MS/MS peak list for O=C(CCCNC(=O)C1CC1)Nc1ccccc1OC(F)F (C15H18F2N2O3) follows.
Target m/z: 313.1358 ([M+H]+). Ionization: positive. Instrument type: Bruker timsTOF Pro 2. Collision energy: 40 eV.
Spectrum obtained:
large [> 30 %]: 69.034 [C4H5O+] 86.060 [C4H8NO+]
medium [5–30 %]: 89.040 120.045 [C7H6NO+] 160.076 177.103 187.087 [C11H11N2O+] 208.077 [C11H11FNO2+]
small [≤ 5 %]: 132.045 [C8H6NO+] 159.093 188.070 [C11H10NO2+] 227.099 [C11H13F2N2O+] 228.085 [C11H12F2NO2+]
CCS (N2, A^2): 171.6
